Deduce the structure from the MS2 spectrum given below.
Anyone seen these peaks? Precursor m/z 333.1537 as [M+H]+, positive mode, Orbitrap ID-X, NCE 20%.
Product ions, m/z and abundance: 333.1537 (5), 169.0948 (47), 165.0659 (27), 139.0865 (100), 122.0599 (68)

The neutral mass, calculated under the [M+H]+ assumption, is 333.1537 - 1.0073 = 332.1464 Da.
Considering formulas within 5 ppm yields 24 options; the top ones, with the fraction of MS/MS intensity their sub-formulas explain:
C14H19F3N4O2 +1.2 ppm, 100%
C12H16N10O2 +2.0 ppm, 100%
C10H21N8O3P -3.0 ppm, 100%
C11H21ClN8O2 -3.5 ppm, 100%
Fragments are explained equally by C14H19F3N4O2 and C12H16N10O2; identified formula C14H19F3N4O2 (+1.2 ppm, RDBE 6).
Interpreting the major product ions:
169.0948 C6H12F3N2+, loss of C8H8N2O2
165.0659 C8H9N2O2+, loss of C6H11F3N2
139.0865 C7H11N2O+, loss of C7H9F3N2O
122.0599 C7H8NO+, loss of C7H12F3N3O
Substructures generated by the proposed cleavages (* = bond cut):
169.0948 *NC1CCN(CC(F)(F)F)C1
165.0659 *C(=O)NCc1cc(C)c[nH]c1=O
139.0865 *NCc1cc(C)c[nH]c1=O
122.0599 *Cc1cc(C)c[nH]c1=O
Best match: FC(F)(F)CN1CCC(NC(=O)NCc2cc(C)c[nH]c2=O)C1 [C14H19F3N4O2]
Stereo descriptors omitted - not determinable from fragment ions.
